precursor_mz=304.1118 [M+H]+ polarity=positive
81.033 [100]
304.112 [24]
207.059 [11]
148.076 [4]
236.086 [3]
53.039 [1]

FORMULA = C15H17N3O2S
GROUPS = methoxy; benzene ring; furan
SMILES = COc1ccc(C(C)=NNC(=S)NCc2ccco2)cc1
INSTRUMENT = Orbitrap ID-X
COLLISION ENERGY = NCE 15
